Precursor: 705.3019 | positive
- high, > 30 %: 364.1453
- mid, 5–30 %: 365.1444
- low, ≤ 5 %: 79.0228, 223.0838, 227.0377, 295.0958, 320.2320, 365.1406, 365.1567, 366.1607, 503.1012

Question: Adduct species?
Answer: [2M+Na]+
Question: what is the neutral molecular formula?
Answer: C19H23N3OS
Question: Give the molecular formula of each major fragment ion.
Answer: 364.1453 C19H23N3NaOS+
Question: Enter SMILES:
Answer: O=C(NCCCc1nc(-c2ccncc2)cs1)C1CC2CCC1C2
Question: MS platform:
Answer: Bruker timsTOF Pro 2
Question: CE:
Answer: 20/40/60 eV combined
